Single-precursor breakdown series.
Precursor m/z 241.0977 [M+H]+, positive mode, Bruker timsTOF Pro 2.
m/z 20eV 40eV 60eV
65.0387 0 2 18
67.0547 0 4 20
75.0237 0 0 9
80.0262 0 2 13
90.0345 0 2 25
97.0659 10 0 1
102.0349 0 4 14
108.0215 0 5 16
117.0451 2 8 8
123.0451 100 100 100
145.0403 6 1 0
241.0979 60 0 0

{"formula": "C14H12N2O2", "smiles": "CCc1ccc(C(=O)Nc2ccc(C#N)cc2)o1"}
